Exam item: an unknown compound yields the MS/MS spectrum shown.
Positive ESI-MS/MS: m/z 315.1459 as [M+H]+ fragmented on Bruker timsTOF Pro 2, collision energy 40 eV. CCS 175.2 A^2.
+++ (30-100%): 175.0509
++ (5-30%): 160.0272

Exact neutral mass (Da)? 314.1379. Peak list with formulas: 175.0509 C9H7N2O2+, 160.0272 C8H4N2O2+. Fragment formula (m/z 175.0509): C9H7N2O2+. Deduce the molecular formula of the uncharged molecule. C16H18N4O3. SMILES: COc1cccn2ncc(C(=O)N3CC(=O)N(CC4CC4)C3)c12. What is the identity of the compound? 3-(cyclopropylmethyl)-1-{4-methoxypyrazolo[1,5-a]pyridine-3-carbonyl}imidazolidin-4-one.
